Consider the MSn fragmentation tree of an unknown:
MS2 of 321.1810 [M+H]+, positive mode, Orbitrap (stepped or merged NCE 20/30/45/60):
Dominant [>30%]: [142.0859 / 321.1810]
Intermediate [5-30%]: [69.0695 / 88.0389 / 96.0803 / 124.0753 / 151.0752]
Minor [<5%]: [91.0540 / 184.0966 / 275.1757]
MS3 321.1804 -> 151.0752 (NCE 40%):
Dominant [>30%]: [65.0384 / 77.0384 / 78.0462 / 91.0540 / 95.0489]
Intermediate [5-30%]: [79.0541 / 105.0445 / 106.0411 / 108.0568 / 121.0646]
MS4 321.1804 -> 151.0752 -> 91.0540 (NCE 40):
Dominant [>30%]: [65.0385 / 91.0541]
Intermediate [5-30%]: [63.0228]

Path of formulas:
C17H25N2O4+ -(C8H14N2O2)-> C9H11O2+ -(C2H4O2)-> C7H7+
Which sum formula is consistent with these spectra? C17H24N2O4. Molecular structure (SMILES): CCOc1ccc(NC(=O)CC(C(=O)O)N2CCCCC2)cc1.
